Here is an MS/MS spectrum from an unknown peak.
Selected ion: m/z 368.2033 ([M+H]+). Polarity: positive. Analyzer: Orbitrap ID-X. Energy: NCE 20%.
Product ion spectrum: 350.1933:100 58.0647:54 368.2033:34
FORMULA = C23H29NOS
SMILES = CN(C)CC1CCCCC1C1(O)c2ccccc2CSc2ccccc21
NAME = 11-)2-)(dimethylamino)methyl(cyclohexyl(-6H-benzo)c()1(benzothiepin-11-ol
